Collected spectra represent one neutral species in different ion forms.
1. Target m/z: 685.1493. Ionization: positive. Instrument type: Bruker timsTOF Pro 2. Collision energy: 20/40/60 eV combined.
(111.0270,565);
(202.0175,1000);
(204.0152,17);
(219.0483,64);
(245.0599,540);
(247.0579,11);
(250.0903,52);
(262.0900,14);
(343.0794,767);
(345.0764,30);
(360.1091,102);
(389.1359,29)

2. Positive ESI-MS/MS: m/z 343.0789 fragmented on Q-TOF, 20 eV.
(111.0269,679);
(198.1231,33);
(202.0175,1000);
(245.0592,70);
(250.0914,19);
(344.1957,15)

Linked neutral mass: 342.0710 from 685.1493 as [2M+H]+; 342.0716 from 343.0789 as [M+H]+
Which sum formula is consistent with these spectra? C14H18N2O4S2
Formula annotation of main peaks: from the [2M+H]+ precursor, 250.0903 C13H16NO2S+; 219.0483 C12H11O2S+; 202.0175 C7H8NO4S+; 111.0270 C6H7S+
Report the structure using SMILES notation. CNS(=O)(=O)c1cc(C(=O)N(C)Cc2sccc2C)c(C)o1
